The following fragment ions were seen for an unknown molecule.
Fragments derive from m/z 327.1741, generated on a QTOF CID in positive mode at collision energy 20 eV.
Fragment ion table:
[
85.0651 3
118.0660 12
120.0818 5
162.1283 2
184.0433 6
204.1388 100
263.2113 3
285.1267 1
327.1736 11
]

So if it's [M+H]+, the molecule itself is 327.1741 - 1.0073 = 326.1668 Da.
Mass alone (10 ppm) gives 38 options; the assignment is C16H26N2O3S, error +1.3 ppm, RDBE 5.
Main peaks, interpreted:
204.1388 C13H18NO+, loss of C3H9NO2S
184.0433 C8H10NO2S+, loss of C8H17NO
120.0818 C8H10N+, loss of C8H17NO3S
118.0660 C8H8N+, loss of C8H19NO3S
For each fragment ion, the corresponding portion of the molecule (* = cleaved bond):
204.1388 *Cc1ccccc1CNC(=O)C(C)(C)C
120.0818 *Cc1ccccc1CN*
118.0660 *Cc1ccccc1CN*
Solution: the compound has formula C16H26N2O3S and SMILES CC(C)NS(=O)(=O)Cc1ccccc1CNC(=O)C(C)(C)C.
